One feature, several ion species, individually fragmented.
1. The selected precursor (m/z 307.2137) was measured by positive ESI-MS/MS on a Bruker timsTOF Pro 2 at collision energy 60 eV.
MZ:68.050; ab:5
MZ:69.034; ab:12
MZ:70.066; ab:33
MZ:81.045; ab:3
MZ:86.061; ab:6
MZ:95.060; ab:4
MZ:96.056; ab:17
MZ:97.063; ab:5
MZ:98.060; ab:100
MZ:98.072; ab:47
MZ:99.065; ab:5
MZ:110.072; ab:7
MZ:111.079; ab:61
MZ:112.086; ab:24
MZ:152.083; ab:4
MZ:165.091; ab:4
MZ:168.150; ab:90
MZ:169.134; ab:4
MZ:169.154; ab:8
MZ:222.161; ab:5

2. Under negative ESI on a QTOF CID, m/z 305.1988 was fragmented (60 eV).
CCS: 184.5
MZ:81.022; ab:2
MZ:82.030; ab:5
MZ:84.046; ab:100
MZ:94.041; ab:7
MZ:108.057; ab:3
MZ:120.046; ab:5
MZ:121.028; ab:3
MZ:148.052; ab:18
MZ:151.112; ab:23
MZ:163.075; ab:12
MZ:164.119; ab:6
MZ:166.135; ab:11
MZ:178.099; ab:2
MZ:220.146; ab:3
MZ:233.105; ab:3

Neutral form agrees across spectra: 306.2064 from 307.2137 as [M+H]+, 306.2061 from 305.1988 as [M-H]-.
1. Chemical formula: C16H26N4O2
2. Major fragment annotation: from the [M+H]+ precursor, 168.150 C9H18N3+, 98.072 C4H8N3+, 98.060 C5H8NO+, 96.056 C4H6N3+, 70.066 C4H8N+
3. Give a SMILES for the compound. N1(CCC(=O)Nc2cc(CC(C)(C)C)nn2C)CCCC1=O
